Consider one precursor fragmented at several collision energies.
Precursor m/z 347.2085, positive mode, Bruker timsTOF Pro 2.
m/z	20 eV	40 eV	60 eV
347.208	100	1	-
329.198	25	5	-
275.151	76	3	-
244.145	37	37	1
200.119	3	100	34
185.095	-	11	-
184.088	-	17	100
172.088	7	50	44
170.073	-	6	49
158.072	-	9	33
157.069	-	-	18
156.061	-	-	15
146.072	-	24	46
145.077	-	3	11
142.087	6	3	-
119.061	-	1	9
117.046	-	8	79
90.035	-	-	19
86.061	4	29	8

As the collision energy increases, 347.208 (C18H27N4O3+) gives way to 184.088 (C11H10N3+) as the dominant ion.
What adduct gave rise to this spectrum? [M+H]+
Provide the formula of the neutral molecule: C18H26N4O3
Resolved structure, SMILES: Cc1ccc(N2CC(COCC(=O)N(C)C)OC(C)(C)C2)nc1C#N
